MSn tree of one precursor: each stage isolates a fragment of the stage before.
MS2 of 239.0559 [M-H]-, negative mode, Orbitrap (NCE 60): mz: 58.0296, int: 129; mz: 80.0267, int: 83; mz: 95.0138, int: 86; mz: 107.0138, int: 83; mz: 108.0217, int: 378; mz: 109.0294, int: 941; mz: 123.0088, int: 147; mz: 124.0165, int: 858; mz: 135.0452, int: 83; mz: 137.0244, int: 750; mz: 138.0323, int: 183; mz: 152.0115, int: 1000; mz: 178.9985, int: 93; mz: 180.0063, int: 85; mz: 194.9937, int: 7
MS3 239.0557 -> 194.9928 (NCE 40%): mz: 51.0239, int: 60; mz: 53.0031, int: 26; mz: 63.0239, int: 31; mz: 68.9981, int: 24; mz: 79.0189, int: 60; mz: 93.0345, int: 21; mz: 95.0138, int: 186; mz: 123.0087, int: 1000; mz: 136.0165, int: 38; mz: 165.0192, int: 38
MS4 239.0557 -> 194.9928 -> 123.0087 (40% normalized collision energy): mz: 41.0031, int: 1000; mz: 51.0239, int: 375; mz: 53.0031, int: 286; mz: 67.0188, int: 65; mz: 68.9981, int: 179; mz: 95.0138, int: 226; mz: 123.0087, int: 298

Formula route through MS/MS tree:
C11H11O6- -(C3H8)-> C8H3O6- -(C2O3)-> C6H3O3-
formula: C11H12O6
class: Benzene and substituted derivatives / Benzoic acids and derivatives
smiles: COc1c(O)cc2c(c1O)C(C(C)O)OC2=O
